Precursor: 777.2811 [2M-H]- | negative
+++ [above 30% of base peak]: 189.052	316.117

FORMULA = C21H21F2NO4
SMILES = O=C(O)CCN(C(=O)c1ccc(-c2ccc(F)cc2)cc1F)C1CCOCC1
INSTRUMENT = Bruker timsTOF Pro 2
COLLISION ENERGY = 60 eV
CCS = 268.7
